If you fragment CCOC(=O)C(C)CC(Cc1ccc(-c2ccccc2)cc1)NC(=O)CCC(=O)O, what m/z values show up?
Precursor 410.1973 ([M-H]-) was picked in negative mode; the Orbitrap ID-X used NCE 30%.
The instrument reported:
55.019 4 C3H3O-
96.045 2 C5H6NO-
98.025 43 C4H4NO2-
99.009 100 C4H3O3-
116.035 3 C4H6NO3-
167.087 56 C13H11-
264.139 5 C18H18NO-
302.154 2 C21H20NO-
392.186 3 C24H26NO4-
